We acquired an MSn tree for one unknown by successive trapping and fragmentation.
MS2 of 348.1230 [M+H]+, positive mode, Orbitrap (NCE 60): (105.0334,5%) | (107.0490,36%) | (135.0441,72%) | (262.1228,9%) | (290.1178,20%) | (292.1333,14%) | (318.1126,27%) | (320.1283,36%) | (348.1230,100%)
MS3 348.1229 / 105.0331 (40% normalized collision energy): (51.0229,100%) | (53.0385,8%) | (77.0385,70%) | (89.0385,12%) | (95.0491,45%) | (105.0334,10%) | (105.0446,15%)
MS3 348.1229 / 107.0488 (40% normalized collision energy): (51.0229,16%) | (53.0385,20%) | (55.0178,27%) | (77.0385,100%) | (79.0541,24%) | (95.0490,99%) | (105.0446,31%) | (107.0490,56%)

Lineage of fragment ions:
C21H18NO4+, minus C14H13NO3 gives C7H5O+
C21H18NO4+, minus C14H11NO3 gives C7H7O+
Based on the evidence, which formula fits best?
C21H17NO4
Report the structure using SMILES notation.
c1cc2c(cc1Cc1cncc(Cc3ccc4c(c3)OCO4)c1)OCO2
